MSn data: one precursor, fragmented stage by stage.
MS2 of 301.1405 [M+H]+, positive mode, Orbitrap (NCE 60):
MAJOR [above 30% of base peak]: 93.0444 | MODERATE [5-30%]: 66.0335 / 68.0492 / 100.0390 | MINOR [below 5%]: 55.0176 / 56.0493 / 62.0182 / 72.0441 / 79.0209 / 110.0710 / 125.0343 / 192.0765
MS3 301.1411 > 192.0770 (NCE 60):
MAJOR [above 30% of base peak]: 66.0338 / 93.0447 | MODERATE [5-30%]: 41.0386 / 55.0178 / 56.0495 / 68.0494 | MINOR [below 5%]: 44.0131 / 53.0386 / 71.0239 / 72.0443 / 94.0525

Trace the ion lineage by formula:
C14H17N6O2+ -(C5H7N3)-> C9H10N3O2+
formula: C14H16N6O2
smiles: O=C(CCC(=O)NN=Cc1ccc[nH]1)NN=Cc1ccc[nH]1
name: N'1,N'4-bis(1H-pyrrol-2-ylmethylene)succinohydrazide
